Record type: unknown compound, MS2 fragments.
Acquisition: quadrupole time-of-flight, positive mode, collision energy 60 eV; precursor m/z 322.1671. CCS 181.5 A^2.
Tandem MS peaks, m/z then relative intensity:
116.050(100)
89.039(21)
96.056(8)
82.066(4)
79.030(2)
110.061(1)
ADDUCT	[M+H]+
FORMULA	C18H19N5O
GROUPS	amide; tertiary amine; nitrile; benzene ring; piperidine; pyrimidine
SMILES	N#Cc1cccc(CN2CCC(C(=O)Nc3ncccn3)CC2)c1
